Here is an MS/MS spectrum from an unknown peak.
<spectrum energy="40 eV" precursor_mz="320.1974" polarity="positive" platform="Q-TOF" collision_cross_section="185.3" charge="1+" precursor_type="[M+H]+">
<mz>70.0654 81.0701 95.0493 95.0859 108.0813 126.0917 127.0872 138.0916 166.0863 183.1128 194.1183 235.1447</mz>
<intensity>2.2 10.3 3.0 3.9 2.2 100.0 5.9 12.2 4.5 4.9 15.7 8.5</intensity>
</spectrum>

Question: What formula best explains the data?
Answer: C17H25N3O3
Question: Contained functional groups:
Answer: amide, lactam
Question: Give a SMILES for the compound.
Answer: C1CC(C(=O)N2CC(=O)N(C3CC3)C2)CCC1NC(=O)C1CC1
